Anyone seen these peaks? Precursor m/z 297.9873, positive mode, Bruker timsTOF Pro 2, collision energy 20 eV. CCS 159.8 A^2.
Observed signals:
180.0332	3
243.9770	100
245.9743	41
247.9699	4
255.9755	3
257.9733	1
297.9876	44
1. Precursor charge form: [M+H-NH3]+
2. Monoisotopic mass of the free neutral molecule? 314.0063
3. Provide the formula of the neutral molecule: C11H11ClN4OS2
4. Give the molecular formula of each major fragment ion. 243.9770 C8H7ClN3S2+
5. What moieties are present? amide, aniline nitrogen, thioether, benzene ring, aryl chloride
6. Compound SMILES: NC(=O)CCSc1nnc(Nc2ccccc2Cl)s1
